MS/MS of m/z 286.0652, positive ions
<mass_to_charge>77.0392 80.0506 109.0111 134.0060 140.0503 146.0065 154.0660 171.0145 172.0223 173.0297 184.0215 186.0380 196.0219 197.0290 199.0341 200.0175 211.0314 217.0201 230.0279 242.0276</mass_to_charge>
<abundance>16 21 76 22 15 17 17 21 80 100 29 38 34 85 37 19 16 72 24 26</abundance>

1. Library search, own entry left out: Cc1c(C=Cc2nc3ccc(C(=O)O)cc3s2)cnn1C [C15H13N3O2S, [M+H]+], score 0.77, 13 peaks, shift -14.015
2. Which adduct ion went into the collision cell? [M+H]+
3. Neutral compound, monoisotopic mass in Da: 285.0572
4. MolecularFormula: C14H11N3O2S
5. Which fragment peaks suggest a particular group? 77.0392 = phenyl
6. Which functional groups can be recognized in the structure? carboxylic acid, benzene ring, pyrazole, thiazole
7. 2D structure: c1cc(C(=O)O)cc2sc(C=Cc3ccnn3C)nc12
8. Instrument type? Bruker timsTOF Pro 2
9. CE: 60 eV
10. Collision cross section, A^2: 175.1
